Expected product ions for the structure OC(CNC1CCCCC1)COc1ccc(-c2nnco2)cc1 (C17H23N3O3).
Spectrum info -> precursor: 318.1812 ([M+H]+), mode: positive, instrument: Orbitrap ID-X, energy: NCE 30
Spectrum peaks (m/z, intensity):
236.1032 <1.00> [C11H14N3O3+] 163.0500 <0.66> [C8H7N2O2+] 318.1813 <0.59> [C17H24N3O3+] 74.0597 <0.26> [C3H8NO+] 201.0658 <0.21> [C11H9N2O2+] 112.1118 <0.20> [C7H14N+] 189.0659 <0.19> [C10H9N2O2+] 83.0852 <0.19> [C6H11+] 56.0493 <0.15> [C3H6N+] 55.0540 <0.09> [C4H7+] 218.0930 <0.09> [C11H12N3O2+] 156.1375 <0.06>
